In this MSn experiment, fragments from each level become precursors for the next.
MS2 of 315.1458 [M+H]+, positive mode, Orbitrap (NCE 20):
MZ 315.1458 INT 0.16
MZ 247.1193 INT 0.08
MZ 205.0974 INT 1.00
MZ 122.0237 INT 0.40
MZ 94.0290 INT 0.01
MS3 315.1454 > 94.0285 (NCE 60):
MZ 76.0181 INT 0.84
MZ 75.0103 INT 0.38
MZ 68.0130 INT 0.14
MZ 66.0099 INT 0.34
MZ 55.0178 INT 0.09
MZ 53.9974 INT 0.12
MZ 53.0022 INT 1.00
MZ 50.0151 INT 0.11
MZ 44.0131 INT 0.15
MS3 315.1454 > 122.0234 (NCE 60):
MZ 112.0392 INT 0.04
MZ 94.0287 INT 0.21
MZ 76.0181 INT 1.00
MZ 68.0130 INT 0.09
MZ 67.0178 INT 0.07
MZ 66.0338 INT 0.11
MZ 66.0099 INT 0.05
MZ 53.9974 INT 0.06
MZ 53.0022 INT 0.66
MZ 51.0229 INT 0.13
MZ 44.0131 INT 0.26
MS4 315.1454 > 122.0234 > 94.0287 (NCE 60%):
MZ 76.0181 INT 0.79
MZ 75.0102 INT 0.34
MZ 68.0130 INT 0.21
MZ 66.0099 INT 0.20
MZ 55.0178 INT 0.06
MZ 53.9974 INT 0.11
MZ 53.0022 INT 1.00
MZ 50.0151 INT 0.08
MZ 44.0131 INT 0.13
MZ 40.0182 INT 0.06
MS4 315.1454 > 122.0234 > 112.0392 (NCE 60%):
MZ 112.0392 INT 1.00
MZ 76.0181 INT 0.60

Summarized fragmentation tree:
C16H19N4O3+ -(C11H15N3O2)-> C5H4NO+
C16H19N4O3+ -(C10H15N3O)-> C6H4NO2+ -(CO)-> C5H4NO+
Q: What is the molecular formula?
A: C16H18N4O3
Q: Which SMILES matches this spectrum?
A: O=C(c1cncc(O)c1)N1CCCCC1c1noc(C2CC2)n1
